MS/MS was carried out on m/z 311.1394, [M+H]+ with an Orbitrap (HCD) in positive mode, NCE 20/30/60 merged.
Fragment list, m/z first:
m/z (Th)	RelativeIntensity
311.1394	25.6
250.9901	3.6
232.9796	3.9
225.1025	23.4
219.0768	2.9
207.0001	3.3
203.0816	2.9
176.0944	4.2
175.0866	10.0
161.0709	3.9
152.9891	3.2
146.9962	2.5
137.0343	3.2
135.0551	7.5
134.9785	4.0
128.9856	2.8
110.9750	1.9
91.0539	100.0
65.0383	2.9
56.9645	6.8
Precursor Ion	C18H19N2O3+
Formula	C18H18N2O3
Smiles	Cc1nc2c(OCc3ccccc3)cccn2c(=O)c1CCO
